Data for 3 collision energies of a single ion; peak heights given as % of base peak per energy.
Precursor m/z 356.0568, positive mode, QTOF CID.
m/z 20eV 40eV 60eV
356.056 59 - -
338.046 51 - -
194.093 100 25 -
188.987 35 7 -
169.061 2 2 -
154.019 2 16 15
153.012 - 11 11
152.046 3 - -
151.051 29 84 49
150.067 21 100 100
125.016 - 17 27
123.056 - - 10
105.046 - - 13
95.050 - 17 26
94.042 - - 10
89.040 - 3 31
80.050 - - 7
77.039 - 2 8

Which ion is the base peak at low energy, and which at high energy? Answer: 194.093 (C9H12N3O2+) and 150.067 (C7H8N3O+), respectively.
1. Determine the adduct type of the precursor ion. [M+H]+
2. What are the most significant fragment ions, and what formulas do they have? 338.046 C15H14Cl2N3O2+; 194.093 C9H12N3O2+; 188.987 C8H7Cl2O+; 153.012 C8H6ClO+; 151.051 C7H7N2O2+; 150.067 C7H8N3O+; 125.016 C7H6Cl+
3. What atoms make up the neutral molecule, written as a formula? C15H15Cl2N3O3
4. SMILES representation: Cc1n[nH]c(=O)c(C(=O)NCCOc2cccc(Cl)c2Cl)c1C
